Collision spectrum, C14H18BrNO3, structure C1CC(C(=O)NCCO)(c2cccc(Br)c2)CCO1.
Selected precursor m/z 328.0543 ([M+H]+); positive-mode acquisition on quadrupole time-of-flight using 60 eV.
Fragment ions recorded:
102.047 : 310 / 104.062 : 274 / 115.055 : 586 / 129.070 : 999 [C10H9+] / 130.078 : 824 [C10H10+] / 141.071 : 277 [C11H9+] / 168.966 : 669 [C7H6Br+] / 180.965 : 222 [C8H6Br+]
